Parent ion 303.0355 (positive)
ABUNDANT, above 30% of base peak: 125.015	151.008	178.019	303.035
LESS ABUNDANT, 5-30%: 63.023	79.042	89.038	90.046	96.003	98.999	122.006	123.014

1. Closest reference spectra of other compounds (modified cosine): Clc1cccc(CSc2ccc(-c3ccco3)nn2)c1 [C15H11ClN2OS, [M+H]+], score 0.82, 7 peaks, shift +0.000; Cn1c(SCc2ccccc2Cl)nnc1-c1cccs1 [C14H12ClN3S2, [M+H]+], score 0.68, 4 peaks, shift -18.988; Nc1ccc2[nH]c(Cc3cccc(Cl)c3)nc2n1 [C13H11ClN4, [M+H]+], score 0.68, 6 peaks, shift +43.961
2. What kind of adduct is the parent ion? [M+H]+
3. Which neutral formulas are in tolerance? C15H11ClN2OS (+0.5 ppm), C8H10F3N2O5P (+0.9 ppm), C10H8F2N4O3S (-1.0 ppm), C8H11FO11 (-1.0 ppm); 34 CHNOPSFCl formulas within 5 ppm
4. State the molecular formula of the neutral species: C15H11ClN2OS
5. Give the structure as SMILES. O=c1c2ccccc2[nH]c(=S)n1Cc1ccccc1Cl
6. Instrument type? Orbitrap ID-X, MSn scans merged into one pseudo-MS2
7. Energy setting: NCE 20/40/45/60 merged
